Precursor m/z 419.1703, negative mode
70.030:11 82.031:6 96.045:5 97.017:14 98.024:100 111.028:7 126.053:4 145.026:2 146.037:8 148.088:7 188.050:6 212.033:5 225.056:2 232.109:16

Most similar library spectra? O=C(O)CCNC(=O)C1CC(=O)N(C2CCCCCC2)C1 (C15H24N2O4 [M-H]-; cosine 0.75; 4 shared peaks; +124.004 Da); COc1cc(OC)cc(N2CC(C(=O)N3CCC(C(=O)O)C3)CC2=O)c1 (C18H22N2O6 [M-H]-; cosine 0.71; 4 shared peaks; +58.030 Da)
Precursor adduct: [M-H]-
Formula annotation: C21H23F3N4O2
Which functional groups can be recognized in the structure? amide, lactam, benzene ring, pyrazole, trifluoromethyl
What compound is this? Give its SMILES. Cn1ncc2c1CCCC2NC(=O)C1CC(=O)N(Cc2cccc(C(F)(F)F)c2)C1
MS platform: Bruker timsTOF Pro 2
Energy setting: 60 eV
CCS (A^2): 198.9
